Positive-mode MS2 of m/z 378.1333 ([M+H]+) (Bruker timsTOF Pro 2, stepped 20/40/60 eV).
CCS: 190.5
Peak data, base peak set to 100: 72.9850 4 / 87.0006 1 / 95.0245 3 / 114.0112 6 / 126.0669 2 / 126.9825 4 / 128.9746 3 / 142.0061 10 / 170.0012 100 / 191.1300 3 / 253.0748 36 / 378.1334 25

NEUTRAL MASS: 377.1255
PRECURSOR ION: C17H21ClN5O3+
FRAGMENTS: 253.0748 C12H14ClN2O2+, 191.1300 C10H15N4+, 170.0012 C7H5ClNO2+, 142.0061 C6H5ClNO+, 114.0112 C5H5ClN+
FORMULA: C17H20ClN5O3
RDBE: 10
GROUPS: amide, methoxy, pyridine, piperidine, pyrazole, aryl chloride
SMILES: CNC(=O)c1ccn(C2CCCN(C(=O)c3cnc(OC)c(Cl)c3)C2)n1
